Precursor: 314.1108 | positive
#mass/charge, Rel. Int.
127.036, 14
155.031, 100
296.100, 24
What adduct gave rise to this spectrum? [M+H]+
What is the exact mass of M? 313.1027
Molecular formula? C17H13F2N3O
Write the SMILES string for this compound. Cc1cc(F)c(C(=O)Nc2ccccc2-c2ncc[nH]2)cc1F
Which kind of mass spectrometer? Bruker timsTOF Pro 2
Energy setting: 40 eV
CCS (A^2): 170.6
